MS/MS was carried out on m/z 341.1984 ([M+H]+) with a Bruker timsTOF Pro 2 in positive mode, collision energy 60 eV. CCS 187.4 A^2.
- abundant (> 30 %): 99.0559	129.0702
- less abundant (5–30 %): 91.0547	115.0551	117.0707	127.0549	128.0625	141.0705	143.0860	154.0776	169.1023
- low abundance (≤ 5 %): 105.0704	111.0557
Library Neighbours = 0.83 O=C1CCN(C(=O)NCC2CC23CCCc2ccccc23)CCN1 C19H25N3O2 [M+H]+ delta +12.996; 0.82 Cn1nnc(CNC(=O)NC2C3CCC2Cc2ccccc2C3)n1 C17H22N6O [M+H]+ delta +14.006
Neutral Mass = 340.1899
Candidate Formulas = C13H30Cl2N6 (+0.7 ppm), C11H26ClFN8O (+2.7 ppm), C19H24N4O2 (+3.5 ppm); 36 CHNOPSFCl formulas within 10 ppm
Formula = C19H24N4O2
Precursor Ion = C19H25N4O2+
Fragments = 141.0705 C11H9+; 129.0702 C10H9+; 128.0625 C10H8+; 127.0549 C10H7+; 117.0707 C9H9+; 115.0551 C9H7+; 99.0559 C4H7N2O+; 91.0547 C7H7+
Diagnostic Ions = 91.0547 = benzyl/tropylium
Smiles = Cc1noc(CCNC(=O)NC2C3CCC2Cc2ccccc2C3)n1
